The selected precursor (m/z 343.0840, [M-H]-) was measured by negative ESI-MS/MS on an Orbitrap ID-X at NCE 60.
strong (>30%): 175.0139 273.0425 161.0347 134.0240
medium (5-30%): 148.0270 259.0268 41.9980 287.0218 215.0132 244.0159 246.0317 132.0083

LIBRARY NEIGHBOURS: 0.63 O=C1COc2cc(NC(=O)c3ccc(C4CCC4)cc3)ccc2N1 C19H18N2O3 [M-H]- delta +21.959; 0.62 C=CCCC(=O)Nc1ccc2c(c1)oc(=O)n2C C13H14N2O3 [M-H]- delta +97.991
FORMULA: C18H17ClN2O3
DIAGNOSTIC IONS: 41.9980 = cyanate
GROUPS: amide; lactam; benzene ring; aryl chloride
SMILES: CC1(C)COc2cc(NC(=O)c3cccc(Cl)c3)ccc2NC1=O
